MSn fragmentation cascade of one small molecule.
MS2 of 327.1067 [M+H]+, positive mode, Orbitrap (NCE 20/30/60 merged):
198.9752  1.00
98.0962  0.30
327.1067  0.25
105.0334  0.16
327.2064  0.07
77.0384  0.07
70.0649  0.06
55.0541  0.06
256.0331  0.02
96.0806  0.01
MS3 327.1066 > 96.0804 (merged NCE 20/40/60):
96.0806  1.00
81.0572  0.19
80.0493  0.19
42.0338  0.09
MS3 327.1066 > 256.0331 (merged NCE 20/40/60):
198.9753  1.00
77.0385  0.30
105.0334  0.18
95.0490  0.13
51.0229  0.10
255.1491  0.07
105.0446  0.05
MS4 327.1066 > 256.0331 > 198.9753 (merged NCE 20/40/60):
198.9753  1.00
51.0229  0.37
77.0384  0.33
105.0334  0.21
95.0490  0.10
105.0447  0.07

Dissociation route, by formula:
C15H24BrN2O+ -(C9H14BrNO)-> C6H10N+
C15H24BrN2O+ -(C4H9N)-> C11H15BrNO+ -(C3H7N)-> C8H8BrO+
Formula: C15H23BrN2O
Smiles: COc1ccc(CN(C)C2CCN(C)CC2)cc1Br
Name: N-(3-bromo-4-methoxybenzyl)-N,1-dimethyl-4-piperidinamine
